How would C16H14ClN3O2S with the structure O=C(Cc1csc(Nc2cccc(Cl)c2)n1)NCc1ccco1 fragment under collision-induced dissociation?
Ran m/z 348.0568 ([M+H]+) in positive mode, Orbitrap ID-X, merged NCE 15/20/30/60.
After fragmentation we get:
81.033 100
348.056 52
53.039 18
303.035 12
280.030 11
223.009 9
188.041 8
